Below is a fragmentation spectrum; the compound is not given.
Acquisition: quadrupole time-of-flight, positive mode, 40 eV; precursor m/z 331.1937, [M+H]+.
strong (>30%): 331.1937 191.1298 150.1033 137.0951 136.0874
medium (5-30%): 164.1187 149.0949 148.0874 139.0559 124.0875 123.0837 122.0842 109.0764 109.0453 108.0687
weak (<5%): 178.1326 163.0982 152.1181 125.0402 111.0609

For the [M+H]+ case the neutral comes to 331.1937 - 1.0073 = 330.1864 Da.
29 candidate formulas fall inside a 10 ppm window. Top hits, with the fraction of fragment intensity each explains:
C15H24F2N4O2 -0.9 ppm, 93%
C18H23FN4O +2.5 ppm, 93%
C21H22N4 +6.0 ppm, 84%
C11H20F2N10 +7.2 ppm, 89%
C15H27FN4OS -7.7 ppm, 93%
The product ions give C18H23FN4O and C15H24F2N4O2 the same support; formula: C18H23FN4O (+2.5 ppm, RDBE 9).
So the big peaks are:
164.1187 C9H14N3+, loss of C9H10FNO
148.0874 C8H10N3+, loss of C10H14FNO
139.0559 C8H8FO+, loss of C10H16N4
136.0874 C7H10N3+, loss of C11H14FNO
125.0402 C7H6FO+, loss of C11H18N4
124.0875 C6H10N3+, loss of C12H14FNO
109.0764 C6H9N2+, loss of C12H15FN2O
109.0453 C7H6F+, loss of C11H18N4O; fluorobenzyl
108.0687 C6H8N2+, loss of C12H16FN2O
Best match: COc1ccc(F)cc1CN1CCN(c2cc(C)nc(C)n2)CC1 [C18H23FN4O]
